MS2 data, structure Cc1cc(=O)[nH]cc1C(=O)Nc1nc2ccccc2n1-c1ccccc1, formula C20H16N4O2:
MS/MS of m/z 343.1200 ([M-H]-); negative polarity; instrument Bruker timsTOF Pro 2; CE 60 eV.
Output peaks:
m/z 108.0456 [0.33] C6H6NO-, 117.0458 [0.05] C7H5N2-, 131.0492 [0.24], 132.0568 [0.37] C7H6N3-, 133.0405 [0.09] C7H5N2O-, 142.0412 [0.17] C8H4N3-, 158.0353 [0.04] C8H4N3O-, 181.0758 [0.03], 206.0718 [0.25] C13H8N3-, 208.0885 [1.00] C13H10N3-, 224.0825 [0.11].
CCS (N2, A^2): 184.0
